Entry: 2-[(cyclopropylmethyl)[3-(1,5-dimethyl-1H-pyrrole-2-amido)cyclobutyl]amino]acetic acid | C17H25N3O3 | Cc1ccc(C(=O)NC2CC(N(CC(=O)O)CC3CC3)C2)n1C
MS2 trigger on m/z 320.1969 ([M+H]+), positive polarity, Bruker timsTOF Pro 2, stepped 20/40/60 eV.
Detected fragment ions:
strong (>30%): 122.0605 [C7H8NO+]
medium (5-30%): 94.0653 [C6H8N+] 108.0811 [C7H10N+] 191.1183 [C11H15N2O+] 320.1962 [C17H26N3O3+]
weak (<5%): 96.0810 [C6H10N+] 150.1281 [C10H16N+] 225.1234 [C11H17N2O3+] 266.1499 [C13H20N3O3+]
